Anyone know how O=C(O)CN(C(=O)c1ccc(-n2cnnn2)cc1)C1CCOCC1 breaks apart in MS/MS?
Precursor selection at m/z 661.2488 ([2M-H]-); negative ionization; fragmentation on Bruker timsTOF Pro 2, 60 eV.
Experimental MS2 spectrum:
117.045 (7), 145.052 (100), 146.062 (7), 156.057 (11), 158.082 (24), 158.086 (7), 171.044 (7), 173.060 (10), 231.110 (7), 286.132 (21)
CCS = 249.7
